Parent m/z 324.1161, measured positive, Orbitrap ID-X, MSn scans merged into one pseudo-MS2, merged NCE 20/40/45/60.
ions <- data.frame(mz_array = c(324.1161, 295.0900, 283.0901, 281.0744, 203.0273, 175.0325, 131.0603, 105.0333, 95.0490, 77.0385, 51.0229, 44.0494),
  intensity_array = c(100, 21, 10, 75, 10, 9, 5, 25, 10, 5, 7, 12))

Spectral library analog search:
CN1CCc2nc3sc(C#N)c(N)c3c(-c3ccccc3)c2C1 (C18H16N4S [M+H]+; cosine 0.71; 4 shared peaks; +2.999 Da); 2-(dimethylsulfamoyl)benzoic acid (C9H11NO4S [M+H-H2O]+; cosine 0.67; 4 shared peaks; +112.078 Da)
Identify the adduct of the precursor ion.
[M+H]+
Computed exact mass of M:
323.1092
Candidate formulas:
C10H13N9O4 (-0.7 ppm), C18H17N3OS (-1.3 ppm), C13H17F4N3S (+2.8 ppm), C11H19F5NO2P (+4.5 ppm), C9H17F4N3O5 (-5.0 ppm); 26 CHNOPSFCl formulas within 5 ppm
Molecular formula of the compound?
C18H17N3OS
What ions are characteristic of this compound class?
105.0333 = benzoyl; 77.0385 = phenyl
Molecular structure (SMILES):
c1cccc(C(=O)CSc2nc3c(cc2C#N)CN(C)CC3)c1
Name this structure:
6-methyl-2-[(2-oxo-2-phenylethyl)sulfanyl]-5,6,7,8-tetrahydro[1,6]naphthyridine-3-carbonitrile
